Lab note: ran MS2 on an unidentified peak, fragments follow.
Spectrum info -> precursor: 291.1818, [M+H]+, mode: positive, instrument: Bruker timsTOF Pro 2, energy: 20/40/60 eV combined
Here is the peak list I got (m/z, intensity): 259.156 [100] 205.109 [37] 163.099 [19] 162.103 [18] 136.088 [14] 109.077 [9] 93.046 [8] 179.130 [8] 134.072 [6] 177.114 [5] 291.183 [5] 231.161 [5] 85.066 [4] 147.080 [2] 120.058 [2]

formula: C15H22N4O2
smiles: COC(C(=O)N1CCN(c2nccnc2C)CC1)C1CC1
